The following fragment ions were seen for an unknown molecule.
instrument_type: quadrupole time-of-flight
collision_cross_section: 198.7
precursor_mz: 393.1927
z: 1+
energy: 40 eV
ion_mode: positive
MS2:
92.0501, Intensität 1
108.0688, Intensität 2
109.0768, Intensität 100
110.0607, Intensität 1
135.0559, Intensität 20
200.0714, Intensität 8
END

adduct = [M+H]+
formula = C22H24N4O3
smiles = CCCOc1ccc(Oc2ncccc2CNC(=O)Nc2ccncc2C)cc1
